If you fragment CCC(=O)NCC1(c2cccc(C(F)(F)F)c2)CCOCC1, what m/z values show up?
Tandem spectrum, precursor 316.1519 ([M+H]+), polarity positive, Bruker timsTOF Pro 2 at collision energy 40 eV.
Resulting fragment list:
159.0419	100	C8H6F3+
199.0730	31	C11H10F3+
177.0515	23	C11H7F2+
197.0576	21	C11H8F3+
173.0577	17	C9H8F3+
225.0887	11	C13H12F3+
213.0895	11	C12H12F3+
179.0674	10
Ion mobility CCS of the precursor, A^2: 169.0
